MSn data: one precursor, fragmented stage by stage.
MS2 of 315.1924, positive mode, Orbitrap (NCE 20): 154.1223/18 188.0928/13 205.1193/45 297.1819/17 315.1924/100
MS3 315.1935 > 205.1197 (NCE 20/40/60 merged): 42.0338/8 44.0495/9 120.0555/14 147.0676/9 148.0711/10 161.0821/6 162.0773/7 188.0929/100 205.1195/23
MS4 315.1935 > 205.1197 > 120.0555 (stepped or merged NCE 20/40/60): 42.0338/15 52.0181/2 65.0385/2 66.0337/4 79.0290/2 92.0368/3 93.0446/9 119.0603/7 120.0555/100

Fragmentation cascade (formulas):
C16H23N6O+ -(C7H10O)-> C9H13N6+ -(C3H7N3)-> C6H6N3+
Question: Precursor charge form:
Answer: [M+H]+
Question: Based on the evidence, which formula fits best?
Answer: C16H22N6O
Question: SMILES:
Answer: O=C(NCCNc1ccc(-n2cccn2)nn1)C1CCCCC1
